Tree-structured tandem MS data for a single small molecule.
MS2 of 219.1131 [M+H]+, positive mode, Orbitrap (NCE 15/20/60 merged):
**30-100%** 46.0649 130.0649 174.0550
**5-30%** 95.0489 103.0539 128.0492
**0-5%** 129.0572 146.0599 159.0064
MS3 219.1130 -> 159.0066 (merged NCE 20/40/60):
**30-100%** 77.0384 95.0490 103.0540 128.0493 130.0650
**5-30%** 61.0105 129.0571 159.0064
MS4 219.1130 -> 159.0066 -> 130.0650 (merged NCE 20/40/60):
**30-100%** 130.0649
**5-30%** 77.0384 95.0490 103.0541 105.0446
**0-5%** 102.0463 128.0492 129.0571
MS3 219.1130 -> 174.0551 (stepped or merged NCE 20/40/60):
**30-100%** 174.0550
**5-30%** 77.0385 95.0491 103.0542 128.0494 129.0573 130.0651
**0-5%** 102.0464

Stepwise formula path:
C12H15N2O2+ -(C2H7N)-> C10H8NO2+
{"formula": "C12H14N2O2", "smiles": "CN(C)Cc1c[nH]c2ccc(C(=O)O)cc12"}
